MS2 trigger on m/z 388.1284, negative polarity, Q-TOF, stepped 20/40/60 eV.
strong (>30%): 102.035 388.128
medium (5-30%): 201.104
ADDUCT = [M-H]-
NEUTRAL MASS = 389.1351
FORMULA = C20H18F3N3O2
FRAGMENTS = 201.104 C12H13N2O-, 102.035 C7H4N-
SMILES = CCCCn1nc(C(=O)Nc2cccc(C(F)(F)F)c2)c2ccccc2c1=O
